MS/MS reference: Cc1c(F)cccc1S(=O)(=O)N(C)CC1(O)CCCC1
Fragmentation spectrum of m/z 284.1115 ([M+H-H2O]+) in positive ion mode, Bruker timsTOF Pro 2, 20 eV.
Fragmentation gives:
>30%: 109.0457 [C7H6F+] 173.0073 [C7H6FO2S+] 216.0495 [C9H11FNO2S+] 284.1123 [C14H19FNO2S+]
5-30%: 110.0970 [C7H12N+]
<5%: 81.0706 [C6H9+] 111.1045 [C7H13N+] 204.0490 [C8H11FNO2S+]
